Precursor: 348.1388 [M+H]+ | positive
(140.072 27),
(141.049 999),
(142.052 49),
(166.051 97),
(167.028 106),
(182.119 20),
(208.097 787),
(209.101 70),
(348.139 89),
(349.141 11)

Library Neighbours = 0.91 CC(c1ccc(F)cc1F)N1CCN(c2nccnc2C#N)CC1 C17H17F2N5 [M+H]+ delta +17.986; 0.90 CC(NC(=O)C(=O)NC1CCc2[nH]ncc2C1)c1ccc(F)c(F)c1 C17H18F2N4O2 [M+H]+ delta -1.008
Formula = C17H21N3O3S
Precursor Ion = C17H22N3O3S+
Smiles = Cc1[nH]c(C(=O)Nc2nc(C3CC3)cs2)c(C)c1C(=O)OC(C)C
Instrument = Bruker timsTOF Pro 2
Collision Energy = 20 eV
Ccs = 189.9
